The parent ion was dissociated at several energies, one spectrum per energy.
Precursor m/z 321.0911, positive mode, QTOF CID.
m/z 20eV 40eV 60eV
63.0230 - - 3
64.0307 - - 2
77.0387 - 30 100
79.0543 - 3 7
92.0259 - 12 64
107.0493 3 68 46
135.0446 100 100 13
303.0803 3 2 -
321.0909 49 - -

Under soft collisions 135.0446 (C8H7O2+) leads; under hard collisions 77.0387 (C6H5+) leads.
Adduct	[M+H]+
Fragments	135.0446 C8H7O2+; 107.0493 C7H7O+; 92.0259 C6H4O+; 77.0387 C6H5+
Formula	C15H16N2O4S
Smiles	CCc1nc(NC(=O)c2cccc(OC)c2)sc1C(=O)OC
Name	methyl 4-ethyl-2-(3-methoxybenzamido)-1,3-thiazole-5-carboxylate
